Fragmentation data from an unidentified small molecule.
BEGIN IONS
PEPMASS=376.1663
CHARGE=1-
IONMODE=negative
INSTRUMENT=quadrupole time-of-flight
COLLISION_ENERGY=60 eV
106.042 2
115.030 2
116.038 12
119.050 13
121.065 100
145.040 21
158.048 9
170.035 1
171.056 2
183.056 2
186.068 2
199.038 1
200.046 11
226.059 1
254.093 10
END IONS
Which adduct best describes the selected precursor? [M-H]-
Proposed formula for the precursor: C22H22N3O3-
Elemental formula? C22H23N3O3
Give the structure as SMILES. Cc1ccc(OC2CCN(C(=O)c3n[nH]c4ccccc4c3=O)CC2)cc1C
